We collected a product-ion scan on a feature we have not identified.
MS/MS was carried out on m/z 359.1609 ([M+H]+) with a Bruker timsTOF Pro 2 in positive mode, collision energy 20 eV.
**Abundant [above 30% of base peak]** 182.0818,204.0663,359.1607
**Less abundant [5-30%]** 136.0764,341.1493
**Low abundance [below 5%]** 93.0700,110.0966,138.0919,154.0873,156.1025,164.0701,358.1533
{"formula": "C19H22N2O5", "smiles": "c12cc(OC)c(OC)cc1cc(C(=O)N1CCC3(C(=O)O)CCCC13)[nH]2", "name": "rac-(3aR,6aS)-1-(5,6-dimethoxy-1H-indole-2-carbonyl)-octahydrocyclopenta[b]pyrrole-3a-carboxylic acid"}
